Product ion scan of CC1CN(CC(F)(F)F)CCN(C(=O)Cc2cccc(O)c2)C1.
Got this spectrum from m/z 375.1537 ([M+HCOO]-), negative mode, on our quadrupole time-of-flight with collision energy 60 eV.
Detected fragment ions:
89.037	14
106.045	23
107.050	100	C7H7O-
129.034	7	C9H5O-
130.038	6
133.029	92	C8H5O2-
144.047	10
171.055	7	C10H7N2O-
172.075	6	C11H10NO-
184.079	12
196.063	12
213.100	13
241.100	8
251.119	7
259.140	7	C13H18F3N2-
269.130	10
Collision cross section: 178.1
